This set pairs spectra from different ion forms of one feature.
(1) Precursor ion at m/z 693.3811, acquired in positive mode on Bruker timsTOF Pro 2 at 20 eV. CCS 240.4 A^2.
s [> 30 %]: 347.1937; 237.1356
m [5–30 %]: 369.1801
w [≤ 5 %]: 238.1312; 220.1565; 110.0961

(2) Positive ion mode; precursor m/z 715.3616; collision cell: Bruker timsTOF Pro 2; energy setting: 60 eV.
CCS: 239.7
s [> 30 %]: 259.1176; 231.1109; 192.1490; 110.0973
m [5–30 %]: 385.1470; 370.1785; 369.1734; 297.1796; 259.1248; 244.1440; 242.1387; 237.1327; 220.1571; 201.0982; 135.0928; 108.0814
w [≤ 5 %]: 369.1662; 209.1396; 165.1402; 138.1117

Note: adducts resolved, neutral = 346.1869 from 693.3811 as [2M+H]+, 346.1862 from 715.3616 as [2M+Na]+.
formula	C15H22N8O2
fragments	from the [2M+H]+ precursor, 347.1937 C15H23N8O2+, 237.1356 C11H17N4O2+, 220.1565 C11H18N5+
smiles	COC(=O)c1cn(C2CCCN(C(C)c3nnnn3C3CC3)C2)nn1
